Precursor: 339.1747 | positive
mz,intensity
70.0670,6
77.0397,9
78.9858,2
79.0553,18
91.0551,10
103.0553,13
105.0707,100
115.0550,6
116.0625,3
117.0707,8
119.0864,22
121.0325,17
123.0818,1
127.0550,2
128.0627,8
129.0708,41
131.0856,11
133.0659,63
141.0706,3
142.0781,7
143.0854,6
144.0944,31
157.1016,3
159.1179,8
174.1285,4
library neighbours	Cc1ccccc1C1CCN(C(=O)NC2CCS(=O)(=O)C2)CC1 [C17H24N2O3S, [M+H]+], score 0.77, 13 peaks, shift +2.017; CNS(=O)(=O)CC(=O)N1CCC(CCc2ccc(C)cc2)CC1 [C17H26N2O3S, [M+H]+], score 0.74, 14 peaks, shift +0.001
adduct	[M+H]+
neutral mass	338.1664
candidate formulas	C17H26N2O3S (+3.0 ppm), C14H24F2N2O5 (+6.2 ppm), C19H27ClO3 (+7.5 ppm); 42 CHNOPSFCl formulas within 10 ppm
formula	C17H26N2O3S
smiles	Cc1cccc(C2CCCN2C(=O)NCCCS(C)(=O)=O)c1C
name	2-(2,3-dimethylphenyl)-N-(3-methanesulfonylpropyl)pyrrolidine-1-carboxamide
instrument	Bruker timsTOF Pro 2
collision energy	60 eV
ccs	178.5
